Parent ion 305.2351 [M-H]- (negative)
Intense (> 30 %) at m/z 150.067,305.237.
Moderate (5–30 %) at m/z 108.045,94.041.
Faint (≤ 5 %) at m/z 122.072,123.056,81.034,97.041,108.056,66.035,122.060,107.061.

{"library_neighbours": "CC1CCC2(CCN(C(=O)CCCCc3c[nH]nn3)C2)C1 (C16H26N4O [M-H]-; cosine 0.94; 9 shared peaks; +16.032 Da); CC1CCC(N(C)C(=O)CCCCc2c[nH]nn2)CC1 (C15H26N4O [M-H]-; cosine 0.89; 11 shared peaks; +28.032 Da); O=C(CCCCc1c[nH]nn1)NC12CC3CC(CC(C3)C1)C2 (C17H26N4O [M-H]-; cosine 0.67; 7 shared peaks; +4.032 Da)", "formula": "C17H30N4O", "fragments": "150.067 C7H8N3O-, 122.072 C6H8N3-, 94.041 C4H4N3-", "smiles": "CC(C)(C)C1CCCN(C(=O)CCCCc2c[nH]nn2)CC1", "instrument": "Bruker timsTOF Pro 2", "collision_energy": "40 eV", "ccs": "178.6"}
